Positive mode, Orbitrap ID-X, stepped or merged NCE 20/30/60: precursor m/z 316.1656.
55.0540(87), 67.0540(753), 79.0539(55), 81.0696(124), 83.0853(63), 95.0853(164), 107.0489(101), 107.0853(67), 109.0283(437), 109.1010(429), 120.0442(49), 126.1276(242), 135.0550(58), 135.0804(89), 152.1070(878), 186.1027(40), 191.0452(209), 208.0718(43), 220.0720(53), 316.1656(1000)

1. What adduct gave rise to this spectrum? [M+H]+
2. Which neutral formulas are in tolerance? C17H21N3O3 (+0.1 ppm), C9H25N5O5S (+2.2 ppm), C10H27ClN5O2P (-2.4 ppm), C14H22FN3O4 (-3.5 ppm), C10H18FN9O2 (+5.0 ppm); 16 CHNOPSFCl formulas within 5 ppm
3. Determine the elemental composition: C17H21N3O3
4. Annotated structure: Cc1occc1-c1cc(NC(=O)N2CC3CCCCC3C2)no1
